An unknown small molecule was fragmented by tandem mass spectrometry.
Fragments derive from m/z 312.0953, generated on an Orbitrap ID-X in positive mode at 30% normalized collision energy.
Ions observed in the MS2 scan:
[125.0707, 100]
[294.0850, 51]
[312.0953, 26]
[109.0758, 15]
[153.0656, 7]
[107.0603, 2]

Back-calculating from [M+H]+, 312.0953 - 1.0073 yields a neutral mass of 311.0880 Da.
Accurate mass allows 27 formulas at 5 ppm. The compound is C14H12F3N3O2 (-0.4 ppm, 9 rings plus double bonds).
Fragment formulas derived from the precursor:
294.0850 C14H11F3N3O+, loss of water (H2O)
109.0758 C6H9N2+, loss of C8H4F3NO2
Rough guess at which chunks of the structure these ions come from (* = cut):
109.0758 *c1nc(C)cc(C)n1
Pretty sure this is Cc1cc(C)nc(C(=O)Nc2ccc(OC(F)(F)F)cc2)n1 - formula checks out as C14H12F3N3O2.
